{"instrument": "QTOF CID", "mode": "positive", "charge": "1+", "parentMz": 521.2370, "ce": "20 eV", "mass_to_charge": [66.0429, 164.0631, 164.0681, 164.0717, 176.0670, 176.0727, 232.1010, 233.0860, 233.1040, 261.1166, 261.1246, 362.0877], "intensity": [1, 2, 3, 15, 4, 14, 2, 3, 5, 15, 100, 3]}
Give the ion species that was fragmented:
[2M+H]+
Give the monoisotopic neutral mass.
260.1161
MolecularFormula:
C14H16N2O3
Which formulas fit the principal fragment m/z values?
261.1246 C14H17N2O3+, 164.0717 C9H10NO2+
Detected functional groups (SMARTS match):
amide, carbamate, benzene ring
Structure, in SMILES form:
O=C(NCc1ccc(N2CCOC2=O)cc1)C1CC1
